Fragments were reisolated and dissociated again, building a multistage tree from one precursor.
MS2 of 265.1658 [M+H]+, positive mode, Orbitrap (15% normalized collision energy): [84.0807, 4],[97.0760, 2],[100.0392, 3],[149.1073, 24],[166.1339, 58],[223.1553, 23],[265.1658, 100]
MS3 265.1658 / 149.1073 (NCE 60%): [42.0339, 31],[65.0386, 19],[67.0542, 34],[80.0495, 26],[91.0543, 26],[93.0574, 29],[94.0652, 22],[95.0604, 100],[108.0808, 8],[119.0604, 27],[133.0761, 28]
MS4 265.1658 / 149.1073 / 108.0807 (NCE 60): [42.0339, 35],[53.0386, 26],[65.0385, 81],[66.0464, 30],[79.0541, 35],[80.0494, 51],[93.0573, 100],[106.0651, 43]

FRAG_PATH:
C13H21N4O2+, minus C4H8N2O2 gives C9H13N2+, minus C2H3N gives C7H10N+
FORMULA	C13H20N4O2
SMILES	CC(=O)NCC(=O)N1CCCCC1c1ccnn1C
